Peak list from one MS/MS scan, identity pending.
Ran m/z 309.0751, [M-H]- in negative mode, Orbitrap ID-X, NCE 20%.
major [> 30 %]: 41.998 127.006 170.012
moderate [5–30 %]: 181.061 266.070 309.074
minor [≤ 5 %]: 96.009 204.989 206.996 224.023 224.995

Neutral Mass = 310.0833
Fragments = 170.012 C6H5ClN3O-; 127.006 C5H4ClN2-; 41.998 CNO-
Formula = C13H15ClN4O3
Smiles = CC(C)N1C(=O)CC(NC(=O)Nc2cncc(Cl)c2)C1=O
